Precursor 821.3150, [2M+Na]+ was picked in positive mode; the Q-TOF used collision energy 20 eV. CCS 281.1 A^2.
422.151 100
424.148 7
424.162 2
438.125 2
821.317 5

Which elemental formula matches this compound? C21H25N3O3S. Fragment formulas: 422.151 C21H25N3NaO3S+. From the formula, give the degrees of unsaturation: 11.
